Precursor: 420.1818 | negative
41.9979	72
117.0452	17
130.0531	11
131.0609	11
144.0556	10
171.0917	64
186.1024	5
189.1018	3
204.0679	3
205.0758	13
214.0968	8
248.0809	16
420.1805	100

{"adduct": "[M-H]-", "neutral_mass": "421.1903", "formula": "C26H23N5O", "fragments": "248.0809 C15H10N3O-, 205.0758 C14H9N2-, 171.0917 C11H11N2-, 144.0556 C8H6N3-, 131.0609 C8H7N2-, 130.0531 C8H6N2-, 117.0452 C7H5N2-, 41.9979 CNO-", "smiles": "CC(C)C(NC(=O)c1cc(-c2cccnc2)nc2ccccc12)c1nc2ccccc2[nH]1", "instrument": "Orbitrap ID-X, MSn scans merged into one pseudo-MS2", "collision_energy": "NCE 20/40/45/60 merged"}
